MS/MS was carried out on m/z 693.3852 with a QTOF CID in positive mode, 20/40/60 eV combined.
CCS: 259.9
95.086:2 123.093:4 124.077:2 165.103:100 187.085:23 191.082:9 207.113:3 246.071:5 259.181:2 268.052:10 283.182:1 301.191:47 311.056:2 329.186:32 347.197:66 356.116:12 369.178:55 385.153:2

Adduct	[2M+H]+
Formula	C19H26N2O4
Rdbe	8
Smiles	CC(=O)Nc1cc(NC(=O)CC2(C(=O)O)CCCCCC2)ccc1C
